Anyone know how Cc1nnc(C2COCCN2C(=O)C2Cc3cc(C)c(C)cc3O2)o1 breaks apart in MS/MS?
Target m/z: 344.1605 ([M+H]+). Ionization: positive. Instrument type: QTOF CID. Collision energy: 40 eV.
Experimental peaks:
#m/z (Th),Relative,ion
85.040,28,C3H5N2O+
86.060,100,C4H8NO+
91.055,5,C7H7+
119.086,65,C9H11+
147.081,83,C10H11O+
175.076,2,C11H11O2+
Ion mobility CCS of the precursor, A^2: 177.8
